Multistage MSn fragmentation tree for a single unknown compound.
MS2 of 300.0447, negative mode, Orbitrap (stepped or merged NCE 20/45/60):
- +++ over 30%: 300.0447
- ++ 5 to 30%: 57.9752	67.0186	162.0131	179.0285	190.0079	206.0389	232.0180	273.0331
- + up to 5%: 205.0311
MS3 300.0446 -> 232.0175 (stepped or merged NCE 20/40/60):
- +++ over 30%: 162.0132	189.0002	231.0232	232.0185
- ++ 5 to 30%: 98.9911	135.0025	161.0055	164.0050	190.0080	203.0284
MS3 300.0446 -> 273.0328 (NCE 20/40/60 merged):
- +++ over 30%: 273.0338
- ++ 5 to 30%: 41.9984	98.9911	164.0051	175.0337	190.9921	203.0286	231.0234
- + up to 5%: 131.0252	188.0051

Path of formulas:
C14H10N3O3S- -(C4H4O)-> C10H6N3O2S-
C14H10N3O3S- -(CHN)-> C13H9N2O3S-
Ion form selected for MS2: [M-H]-. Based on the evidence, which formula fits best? C14H11N3O3S. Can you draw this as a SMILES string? CC(=O)Nc1ccc2nc(NC(=O)c3ccco3)sc2c1.
